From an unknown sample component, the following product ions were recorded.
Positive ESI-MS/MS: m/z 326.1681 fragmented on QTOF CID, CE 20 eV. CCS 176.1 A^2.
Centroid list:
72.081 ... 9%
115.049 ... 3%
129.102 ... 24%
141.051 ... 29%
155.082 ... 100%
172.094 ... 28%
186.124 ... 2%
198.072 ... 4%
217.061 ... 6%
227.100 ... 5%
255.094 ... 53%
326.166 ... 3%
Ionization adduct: [M+H]+. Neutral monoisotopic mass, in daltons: 325.1602. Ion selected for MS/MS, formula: C16H22F2N3O2+. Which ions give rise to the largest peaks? 255.094 C12H13F2N2O2+, 172.094 C9H12F2N+, 155.082 C7H11N2O2+, 141.051 C8H7F2+, 129.102 C6H13N2O+. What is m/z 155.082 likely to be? C7H11N2O2+. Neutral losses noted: C4H9N (pyrrolidine) to 255.094. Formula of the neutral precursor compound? C16H21F2N3O2. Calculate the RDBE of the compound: 7. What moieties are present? amide, urea, benzene ring, pyrrolidine, aryl fluoride. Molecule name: 1-[1-(2,5-difluorophenyl)ethyl]-1-methyl-3-[2-oxo-2-(pyrrolidin-1-yl)ethyl]urea. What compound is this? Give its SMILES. CC(c1cc(F)ccc1F)N(C)C(=O)NCC(=O)N1CCCC1.
